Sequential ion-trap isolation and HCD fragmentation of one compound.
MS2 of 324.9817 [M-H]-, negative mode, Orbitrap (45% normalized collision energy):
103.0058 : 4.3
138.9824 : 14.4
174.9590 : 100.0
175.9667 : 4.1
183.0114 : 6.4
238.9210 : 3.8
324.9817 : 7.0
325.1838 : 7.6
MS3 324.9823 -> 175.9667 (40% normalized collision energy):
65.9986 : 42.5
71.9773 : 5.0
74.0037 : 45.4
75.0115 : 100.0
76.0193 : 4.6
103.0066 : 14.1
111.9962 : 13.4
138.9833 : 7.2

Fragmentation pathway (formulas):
C10H11Cl2N2O4S- -(C4H7NO3S)-> C6H4Cl2NO-
Elemental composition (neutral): C10H12Cl2N2O4S
Structure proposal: O=S(=O)(Nc1cc(O)c(Cl)cc1Cl)N1CCOCC1
Library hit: N-(2,4-dichloro-5-hydroxyphenyl)morpholine-4-sulfonamide
